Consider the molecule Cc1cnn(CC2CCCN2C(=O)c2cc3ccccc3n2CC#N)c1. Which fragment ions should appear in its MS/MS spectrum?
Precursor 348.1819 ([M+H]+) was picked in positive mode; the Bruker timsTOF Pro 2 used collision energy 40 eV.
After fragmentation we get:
strong (>30%): 266.129 [C16H16N3O+] 226.111 183.056 [C11H7N2O+] 130.066 [C9H8N+]
medium (5-30%): 225.103 [C14H13N2O+] 198.116 [C13H14N2+] 192.115 [C10H14N3O+] 171.056 [C10H7N2O+] 170.084 [C11H10N2+] 169.077 [C11H9N2+] 144.045 [C9H6NO+] 143.038
